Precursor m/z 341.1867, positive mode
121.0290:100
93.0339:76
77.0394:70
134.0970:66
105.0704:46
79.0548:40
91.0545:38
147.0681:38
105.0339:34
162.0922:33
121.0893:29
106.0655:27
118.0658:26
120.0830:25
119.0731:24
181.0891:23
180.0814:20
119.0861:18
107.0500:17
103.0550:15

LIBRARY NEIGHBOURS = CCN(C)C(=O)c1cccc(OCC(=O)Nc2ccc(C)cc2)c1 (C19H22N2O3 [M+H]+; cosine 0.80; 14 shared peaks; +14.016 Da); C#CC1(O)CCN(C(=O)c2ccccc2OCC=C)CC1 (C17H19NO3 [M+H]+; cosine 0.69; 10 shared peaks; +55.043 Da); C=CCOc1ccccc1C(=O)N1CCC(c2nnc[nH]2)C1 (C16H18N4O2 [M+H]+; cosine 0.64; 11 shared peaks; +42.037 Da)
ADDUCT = [M+H]+
FORMULA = C20H24N2O3
SMILES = CCN(C)C(=O)c1cccc(OCC(=O)Nc2cc(C)cc(C)c2)c1
INSTRUMENT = Bruker timsTOF Pro 2
COLLISION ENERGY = 60 eV
CCS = 183.6
